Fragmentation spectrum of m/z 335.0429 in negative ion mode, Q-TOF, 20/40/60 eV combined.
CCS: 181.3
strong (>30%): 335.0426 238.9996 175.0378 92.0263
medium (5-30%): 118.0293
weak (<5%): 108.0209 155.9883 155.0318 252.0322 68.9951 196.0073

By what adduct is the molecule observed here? [M-H]-
Monoisotopic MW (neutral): 336.0504
Fragment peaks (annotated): 238.9996 C8H6F3O3S-; 175.0378 C8H6F3O-
So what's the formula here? C11H11F3N4O3S
Please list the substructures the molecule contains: aniline nitrogen, sulfonamide, benzene ring, trifluoromethyl
Molecular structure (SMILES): O(CC(F)(F)F)c1ccc(S(=O)(=O)Nc2[nH]nnc2C)cc1
Annotated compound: N-(4-methyl-1H-1,2,3-triazol-5-yl)-4-(2,2,2-trifluoroethoxy)benzene-1-sulfonamide
